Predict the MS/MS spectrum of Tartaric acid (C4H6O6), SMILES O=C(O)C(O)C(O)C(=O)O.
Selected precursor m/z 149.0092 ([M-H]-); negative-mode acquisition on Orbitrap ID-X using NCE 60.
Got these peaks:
strong (>30%): 41.003 [C2HO-] 43.018 [C2H3O-] 44.998 [CHO2-] 59.013 [C2H3O2-] 72.993 [C2HO3-]
medium (5-30%): 87.008 [C3H3O3-]
